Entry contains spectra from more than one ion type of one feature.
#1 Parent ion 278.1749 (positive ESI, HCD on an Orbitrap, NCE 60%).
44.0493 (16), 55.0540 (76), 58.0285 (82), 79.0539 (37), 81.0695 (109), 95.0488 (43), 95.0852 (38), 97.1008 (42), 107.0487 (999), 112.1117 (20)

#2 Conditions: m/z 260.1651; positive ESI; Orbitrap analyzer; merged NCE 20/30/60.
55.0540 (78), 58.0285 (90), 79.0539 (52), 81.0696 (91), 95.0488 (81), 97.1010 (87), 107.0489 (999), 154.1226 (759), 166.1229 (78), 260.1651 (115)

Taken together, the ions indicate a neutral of 277.1676 from 278.1749 as [M+H]+, 277.1684 from 260.1651 as [M+H-H2O]+.
Q: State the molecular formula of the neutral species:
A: C16H23NO3
Q: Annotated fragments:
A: from the [M+H]+ precursor, 107.0487 C7H7O+, 95.0488 C6H7O+, 81.0695 C6H9+, 58.0285 C2H4NO+, 55.0540 C4H7+
Q: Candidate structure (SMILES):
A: C1CCCC(O)(CC(=O)N(C)Cc2ccc(O)cc2)C1
